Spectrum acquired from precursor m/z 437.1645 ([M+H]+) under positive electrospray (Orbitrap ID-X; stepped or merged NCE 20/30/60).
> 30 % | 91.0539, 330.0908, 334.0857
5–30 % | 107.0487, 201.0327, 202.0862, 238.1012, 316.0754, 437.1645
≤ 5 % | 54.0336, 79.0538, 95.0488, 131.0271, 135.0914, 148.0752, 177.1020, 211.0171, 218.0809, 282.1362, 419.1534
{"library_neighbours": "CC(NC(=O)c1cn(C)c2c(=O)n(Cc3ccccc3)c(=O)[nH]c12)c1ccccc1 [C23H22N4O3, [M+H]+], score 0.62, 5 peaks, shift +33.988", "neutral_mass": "436.1569", "candidate_formulas": "C23H24N4O3S (+0.7 ppm), C17H31F3O5S2 (+1.7 ppm), C20H31ClFO5P (-2.2 ppm), C22H26ClF5O (-4.6 ppm); 108 CHNOPSFCl formulas within 5 ppm", "formula": "C23H24N4O3S", "smiles": "Cc1ccc(NC(=O)c2cnc(SCC(=O)NCc3ccccc3)n(C)c2=O)cc1C"}
